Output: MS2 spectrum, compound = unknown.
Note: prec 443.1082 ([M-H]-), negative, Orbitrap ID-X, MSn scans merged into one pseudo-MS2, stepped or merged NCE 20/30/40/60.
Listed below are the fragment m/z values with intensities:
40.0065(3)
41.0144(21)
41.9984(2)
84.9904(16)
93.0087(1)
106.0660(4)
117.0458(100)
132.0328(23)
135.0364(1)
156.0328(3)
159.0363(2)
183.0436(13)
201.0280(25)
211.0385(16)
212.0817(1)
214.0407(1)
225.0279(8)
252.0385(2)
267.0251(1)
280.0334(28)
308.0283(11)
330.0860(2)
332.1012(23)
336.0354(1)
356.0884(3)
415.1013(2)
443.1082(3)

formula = C20H15F3N6O3
smiles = CN(C(=O)Cn1cnc2c(nnn2-c2ccc(OC(F)(F)F)cc2)c1=O)c1ccccc1
